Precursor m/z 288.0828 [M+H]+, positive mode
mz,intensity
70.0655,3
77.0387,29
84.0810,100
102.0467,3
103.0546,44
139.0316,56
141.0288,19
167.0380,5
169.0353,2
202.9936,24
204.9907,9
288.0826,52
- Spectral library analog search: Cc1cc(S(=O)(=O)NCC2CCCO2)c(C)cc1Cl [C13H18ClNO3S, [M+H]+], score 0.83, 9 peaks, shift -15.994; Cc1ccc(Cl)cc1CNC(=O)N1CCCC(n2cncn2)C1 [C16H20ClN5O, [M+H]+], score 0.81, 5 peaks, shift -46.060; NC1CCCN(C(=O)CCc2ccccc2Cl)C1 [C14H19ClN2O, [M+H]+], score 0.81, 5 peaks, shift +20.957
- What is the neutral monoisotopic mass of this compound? 287.0747
- Formula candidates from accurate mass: C11H12ClF2N5 (+2.1 ppm), C13H18ClNO2S (+2.9 ppm), C9H18ClNO7 (-5.8 ppm), C14H13N3O2S (+9.3 ppm); 44 CHNOPSFCl formulas within 10 ppm
- Which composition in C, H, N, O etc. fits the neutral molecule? C13H18ClNO2S
- Detected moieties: sulfonamide; benzene ring; piperidine; aryl chloride
- Give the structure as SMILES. Cc1cc(S(=O)(=O)N2CCCCC2)c(C)cc1Cl
- Instrument: Bruker timsTOF Pro 2
- Which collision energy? 20/40/60 eV combined
- CCS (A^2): 159.9
